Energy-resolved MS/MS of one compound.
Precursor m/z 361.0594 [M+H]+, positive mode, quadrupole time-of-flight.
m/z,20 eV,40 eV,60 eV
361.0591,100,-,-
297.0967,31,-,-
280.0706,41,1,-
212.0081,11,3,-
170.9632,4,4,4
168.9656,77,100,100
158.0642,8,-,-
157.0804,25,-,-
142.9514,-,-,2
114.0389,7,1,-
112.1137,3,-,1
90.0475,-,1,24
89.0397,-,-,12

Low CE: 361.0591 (C14H22BrN2O2S+) most intense. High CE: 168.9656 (C7H6Br+) most intense.
{"fragments": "168.9656 C7H6Br+; 157.0804 C7H13N2S+; 90.0475 C7H6+; 89.0397 C7H5+", "formula": "C14H21BrN2O2S", "smiles": "CC(N)C1CCCN(S(=O)(=O)Cc2ccc(Br)cc2)C1"}
